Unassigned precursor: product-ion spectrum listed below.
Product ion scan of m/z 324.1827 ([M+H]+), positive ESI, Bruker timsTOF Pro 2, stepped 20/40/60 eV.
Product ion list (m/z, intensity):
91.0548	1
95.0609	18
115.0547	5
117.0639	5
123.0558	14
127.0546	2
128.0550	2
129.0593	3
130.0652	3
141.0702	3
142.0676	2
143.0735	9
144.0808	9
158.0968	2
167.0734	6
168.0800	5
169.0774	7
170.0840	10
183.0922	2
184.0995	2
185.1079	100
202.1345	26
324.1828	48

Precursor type [M+H]+; M(neutral) = 324.1827 - 1.0073 = 323.1754 Da.
Note: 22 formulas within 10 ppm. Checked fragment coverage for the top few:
C15H22FN5O2 -1.0 ppm, 96%
C18H21N5O +2.5 ppm, 97%
C16H26N3O2P -2.6 ppm, 92%
C18H21N5O explains the most fragment signal, so it is taken as the formula (+2.5 ppm, 11 rings plus double bonds).
The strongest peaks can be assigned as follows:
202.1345 C12H16N3+, loss of C6H6N2O
185.1079 C12H13N2+, loss of C6H9N3O
170.0840 C11H10N2+, loss of C7H12N3O
169.0774 C11H9N2+, loss of C7H13N3O
167.0734 C12H9N+, loss of C6H13N4O
123.0558 C6H7N2O+, loss of C12H15N3
95.0609 C5H7N2+, loss of C13H15N3O
Cleavage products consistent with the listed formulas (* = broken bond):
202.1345 *NCc1ccccc1-n1nc(C)cc1C
185.1079 *Cc1ccccc1-n1nc(C)cc1C
170.0840 *c1ccccc1-n1nc(C)cc1C
169.0774 *c1ccccc1-n1nc(C)cc1C
The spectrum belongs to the C18H21N5O compound Cc1cc(C)n(-c2ccccc2CNC(=O)Cc2cc(C)[nH]n2)n1.
